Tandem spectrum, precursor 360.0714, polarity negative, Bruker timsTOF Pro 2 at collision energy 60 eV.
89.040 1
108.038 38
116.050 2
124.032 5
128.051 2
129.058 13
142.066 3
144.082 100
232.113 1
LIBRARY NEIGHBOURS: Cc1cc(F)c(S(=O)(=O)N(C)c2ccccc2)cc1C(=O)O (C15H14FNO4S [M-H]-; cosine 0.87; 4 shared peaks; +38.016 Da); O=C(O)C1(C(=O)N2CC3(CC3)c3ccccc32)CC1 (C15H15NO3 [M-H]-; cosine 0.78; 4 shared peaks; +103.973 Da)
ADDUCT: [M-H]-
NEUTRAL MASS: 361.0784
FORMULA: C18H16FNO4S
FRAGMENTS: 144.082 C10H10N-; 124.032 C7H5FO-; 108.038 C7H5F-
GROUPS: carboxylic acid; aniline nitrogen; sulfonamide; benzene ring; aryl fluoride
SMILES: Cc1cc(F)c(S(=O)(=O)N2CC3(CC3)c3ccccc32)cc1C(=O)O
NAME: 5-({1',2'-dihydrospiro[cyclopropane-1,3'-indol]-1'-yl}sulfonyl)-4-fluoro-2-methylbenzoic acid
